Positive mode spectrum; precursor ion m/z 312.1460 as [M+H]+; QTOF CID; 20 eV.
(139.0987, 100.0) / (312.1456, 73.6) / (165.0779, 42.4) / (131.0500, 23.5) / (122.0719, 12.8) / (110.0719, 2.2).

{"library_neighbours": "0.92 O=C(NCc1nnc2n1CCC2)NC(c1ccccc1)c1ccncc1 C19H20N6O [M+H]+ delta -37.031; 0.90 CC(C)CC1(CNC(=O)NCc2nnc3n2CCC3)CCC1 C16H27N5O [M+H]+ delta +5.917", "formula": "C16H17N5O2", "precursor_ion": "C16H18N5O2+", "smiles": "O=C(NCc1cc2ccccc2o1)NCc1nnc2n1CCC2"}
